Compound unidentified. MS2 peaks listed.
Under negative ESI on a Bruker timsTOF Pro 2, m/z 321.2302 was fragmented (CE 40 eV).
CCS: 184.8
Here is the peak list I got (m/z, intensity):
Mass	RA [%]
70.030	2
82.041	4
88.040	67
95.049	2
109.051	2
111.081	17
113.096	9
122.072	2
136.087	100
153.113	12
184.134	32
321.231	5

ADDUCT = [M-H]-
FORMULA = C17H30N4O2
GROUPS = amide
SMILES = Cc1nnc(C(NC(=O)C(C)OC2CCCCCC2)C(C)C)[nH]1
NAME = 2-(cycloheptyloxy)-N-[2-methyl-1-(5-methyl-4H-1,2,4-triazol-3-yl)propyl]propanamide
